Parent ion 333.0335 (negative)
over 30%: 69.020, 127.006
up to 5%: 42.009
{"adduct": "[M-H]-", "formula": "C13H11ClN6OS", "smiles": "O=C(CC(c1ccsc1)n1cnnn1)Nc1ccc(Cl)cn1", "instrument": "Orbitrap ID-X", "collision_energy": "NCE 60%"}
